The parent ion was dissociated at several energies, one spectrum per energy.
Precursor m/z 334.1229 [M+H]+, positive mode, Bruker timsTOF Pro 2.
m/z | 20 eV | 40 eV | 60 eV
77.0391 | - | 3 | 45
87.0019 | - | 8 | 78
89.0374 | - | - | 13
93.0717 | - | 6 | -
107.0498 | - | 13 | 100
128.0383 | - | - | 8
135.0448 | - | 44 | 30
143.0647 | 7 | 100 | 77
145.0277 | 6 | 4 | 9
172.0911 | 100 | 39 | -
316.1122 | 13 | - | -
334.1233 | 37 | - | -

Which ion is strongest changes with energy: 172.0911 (C7H14N3S+) at the low end, 107.0498 (C7H7O+) at the high end.
- What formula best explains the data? C16H19N3O3S
- What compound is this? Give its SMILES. c1(CNC(=O)Cc2ccc(C(=O)O)cc2)nnc(C(C)(C)C)s1
